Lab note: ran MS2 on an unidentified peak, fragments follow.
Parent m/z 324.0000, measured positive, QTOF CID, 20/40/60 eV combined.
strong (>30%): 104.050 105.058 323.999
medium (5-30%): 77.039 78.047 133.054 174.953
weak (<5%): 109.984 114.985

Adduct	[M+H-CH3OH]+
Formula	C14H13NO6S2
Smiles	COC(=O)c1ccc(C)c(NS(=O)(=O)c2cc(C(=O)O)cs2)c1
